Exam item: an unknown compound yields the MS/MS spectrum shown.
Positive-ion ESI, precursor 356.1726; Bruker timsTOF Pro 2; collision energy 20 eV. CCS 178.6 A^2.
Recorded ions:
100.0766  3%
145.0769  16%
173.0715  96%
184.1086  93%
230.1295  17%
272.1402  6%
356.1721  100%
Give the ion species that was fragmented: [M+H]+
Which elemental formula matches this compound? C18H21N5O3
Canonical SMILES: Cc1nnc(C2CN(C(=O)Cc3nn(C)c4ccccc34)CC(C)O2)o1
